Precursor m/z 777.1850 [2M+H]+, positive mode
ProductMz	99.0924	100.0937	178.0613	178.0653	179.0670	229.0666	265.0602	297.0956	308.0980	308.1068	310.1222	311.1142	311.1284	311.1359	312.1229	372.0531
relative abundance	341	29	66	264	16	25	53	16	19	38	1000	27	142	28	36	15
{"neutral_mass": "388.0875", "formula": "C14H20N4O5S2", "groups": "sulfone, tertiary amine, sulfonamide, benzene ring, piperazine", "smiles": "CCS(=O)(=O)c1ccc2oc(CN3CCN(S(N)(=O)=O)CC3)nc2c1", "name": "4-{[5-(ethanesulfonyl)-1,3-benzoxazol-2-yl]methyl}piperazine-1-sulfonamide", "instrument": "Bruker timsTOF Pro 2", "collision_energy": "60 eV", "ccs": "258.3"}
